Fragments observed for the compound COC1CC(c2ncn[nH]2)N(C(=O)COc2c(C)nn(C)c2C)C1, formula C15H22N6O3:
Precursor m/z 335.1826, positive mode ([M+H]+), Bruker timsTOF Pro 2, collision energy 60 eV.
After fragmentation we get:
intense (above 30% of base peak)	68.0505 [C4H6N+] 70.0410 [C2H4N3+] 83.0488 [C5H7O+] 97.0513 [C3H5N4+] 98.0605 [C5H8NO+] 119.0483 120.0564 [C6H6N3+] 135.0674 [C6H7N4+]
Collision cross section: 180.0
